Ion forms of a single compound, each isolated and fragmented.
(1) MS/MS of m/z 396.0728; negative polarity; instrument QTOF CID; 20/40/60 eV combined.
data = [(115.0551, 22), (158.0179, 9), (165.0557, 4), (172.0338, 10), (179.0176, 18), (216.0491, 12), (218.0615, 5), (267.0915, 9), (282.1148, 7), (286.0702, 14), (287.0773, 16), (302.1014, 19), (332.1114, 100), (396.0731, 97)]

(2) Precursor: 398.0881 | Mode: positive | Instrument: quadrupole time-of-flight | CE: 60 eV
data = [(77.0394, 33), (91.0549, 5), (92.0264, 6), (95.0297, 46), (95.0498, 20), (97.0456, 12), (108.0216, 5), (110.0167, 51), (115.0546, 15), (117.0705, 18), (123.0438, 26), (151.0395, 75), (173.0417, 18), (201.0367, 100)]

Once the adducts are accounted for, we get 397.0801 from 396.0728 as [M-H]-, 397.0808 from 398.0881 as [M+H]+.
FORMULA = C18H17F2NO5S
FRAGMENTS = from the [M-H]- precursor, 332.1114 C18H16F2NO3-; 302.1014 C17H14F2NO2-; 179.0176 C9H7O2S-; 172.0338 C8H6F2O2-; 115.0551 C9H7-
SMILES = COc1ccc(C(=O)NC2CS(=O)(=O)Cc3ccccc32)cc1OC(F)F
